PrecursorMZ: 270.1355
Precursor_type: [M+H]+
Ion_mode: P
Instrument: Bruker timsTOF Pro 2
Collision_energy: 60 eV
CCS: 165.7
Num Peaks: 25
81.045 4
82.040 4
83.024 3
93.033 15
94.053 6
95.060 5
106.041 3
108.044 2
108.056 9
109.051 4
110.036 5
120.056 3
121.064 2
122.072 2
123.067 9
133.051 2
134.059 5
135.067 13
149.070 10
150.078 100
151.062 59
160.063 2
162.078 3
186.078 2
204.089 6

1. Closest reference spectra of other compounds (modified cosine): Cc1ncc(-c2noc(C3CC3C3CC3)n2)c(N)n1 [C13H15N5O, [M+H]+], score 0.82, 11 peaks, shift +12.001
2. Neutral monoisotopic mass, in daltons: 269.1277
3. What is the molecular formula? C14H15N5O
4. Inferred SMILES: Cc1ncc(-c2noc(C3CC4C=CC3C4)n2)c(N)n1
